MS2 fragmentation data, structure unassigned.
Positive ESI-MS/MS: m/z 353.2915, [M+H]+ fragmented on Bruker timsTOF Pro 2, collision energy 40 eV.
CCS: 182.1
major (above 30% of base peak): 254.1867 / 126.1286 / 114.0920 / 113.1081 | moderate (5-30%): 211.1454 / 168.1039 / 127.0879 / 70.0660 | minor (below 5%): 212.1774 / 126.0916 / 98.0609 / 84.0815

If [M+H]+ is correct, the neutral compound is 353.2915 - 1.0073 = 352.2842 Da.
Neutral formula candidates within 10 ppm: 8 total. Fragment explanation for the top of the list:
C19H36N4O2 +1.1 ppm, 88%
C12H33FN10O +5.5 ppm, 88%
C17H35F3N4 +8.1 ppm, 69%
C15H32N10 +8.7 ppm, 70%
Tie-break: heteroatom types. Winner C19H36N4O2 (+1.1 ppm, RDBE 4); runner-up C12H33FN10O needs more element kinds.
Product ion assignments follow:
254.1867 C13H24N3O2+, loss of C6H13N
168.1039 C9H14NO2+, loss of C10H23N3
126.1286 C8H16N+, loss of C11H21N3O2
114.0920 C6H12NO+, loss of C13H25N3O
113.1081 C6H13N2+, loss of C13H24N2O2
Confirmed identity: 1-{4-[2-(2,5-dimethylpyrrolidin-1-yl)ethyl]piperazin-1-yl}-2-{[(oxolan-2-yl)methyl]amino}ethan-1-one, C19H36N4O2, CC1CCC(C)N1CCN1CCN(C(=O)CNCC2CCCO2)CC1
